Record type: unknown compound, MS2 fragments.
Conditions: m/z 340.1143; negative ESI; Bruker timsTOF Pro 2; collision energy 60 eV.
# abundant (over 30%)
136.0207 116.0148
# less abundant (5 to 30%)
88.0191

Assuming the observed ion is [M-H]-, M is 340.1143 + 1.0073 = 341.1216 Da.
Elemental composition C15H20FN3O3S (+1.9 ppm, RDBE 7), picked from 64 formulas within 10 ppm.
Diagnostic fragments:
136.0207 C7H3FNO-, loss of C8H16N2O2S
116.0148 C7H2NO-, loss of C8H17FN2O2S
88.0191 C6H2N-, loss of C9H17FN2O3S
Best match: CS(=O)(=O)NCC1CCN(Cc2nc3ccc(F)cc3o2)CC1 [C15H20FN3O3S]
